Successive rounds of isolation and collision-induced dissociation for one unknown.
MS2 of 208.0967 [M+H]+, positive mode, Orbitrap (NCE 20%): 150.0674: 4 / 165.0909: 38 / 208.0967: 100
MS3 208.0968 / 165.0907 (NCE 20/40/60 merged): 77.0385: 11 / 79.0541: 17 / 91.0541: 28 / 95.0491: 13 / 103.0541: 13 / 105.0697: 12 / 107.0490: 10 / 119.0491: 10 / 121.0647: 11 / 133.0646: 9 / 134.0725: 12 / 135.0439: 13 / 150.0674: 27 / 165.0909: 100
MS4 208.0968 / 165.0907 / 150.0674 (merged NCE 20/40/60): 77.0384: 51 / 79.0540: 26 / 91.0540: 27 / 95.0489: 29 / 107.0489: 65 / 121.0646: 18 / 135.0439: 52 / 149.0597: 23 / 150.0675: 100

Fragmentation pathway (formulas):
C11H14NO3+, minus CHNO gives C10H13O2+, minus CH3 gives C9H10O2+
Formula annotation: C11H13NO3
What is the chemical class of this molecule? Organoheterocyclic compounds > Isoquinolines and derivatives
NPClassifier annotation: Alkaloids > Pseudoalkaloids
Putative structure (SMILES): c1c(OC)c(OC)cc2c1C(=O)NCC2
What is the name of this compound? Corydaldine
Which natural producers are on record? Aristolochia littoralis, Aristolochia elegans
